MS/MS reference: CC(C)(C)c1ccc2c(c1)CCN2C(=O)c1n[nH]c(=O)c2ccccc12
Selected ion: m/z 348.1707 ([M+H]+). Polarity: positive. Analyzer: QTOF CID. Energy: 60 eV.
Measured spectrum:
 m/z (Th)    Height
===================
  90.0343       999
 145.0399       477
 117.0450       441
 160.1124       436
 120.0810       124
 176.1434        70
 118.0656        67
 145.0894        65
 128.0496        50
 132.0815        42
 146.0604        20
